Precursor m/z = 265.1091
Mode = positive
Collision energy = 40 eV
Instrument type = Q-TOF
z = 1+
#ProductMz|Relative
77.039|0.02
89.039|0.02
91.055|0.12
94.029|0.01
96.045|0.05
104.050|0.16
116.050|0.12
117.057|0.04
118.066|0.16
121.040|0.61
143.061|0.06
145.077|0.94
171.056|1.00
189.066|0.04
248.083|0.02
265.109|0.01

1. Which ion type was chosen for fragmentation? [M+H]+
2. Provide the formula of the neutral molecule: C15H12N4O
3. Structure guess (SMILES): O=C(Nc1cccnc1)c1cn(-c2ccccc2)cn1
4. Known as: 1-phenyl-N-(pyridin-3-yl)-1H-imidazole-4-carboxamide
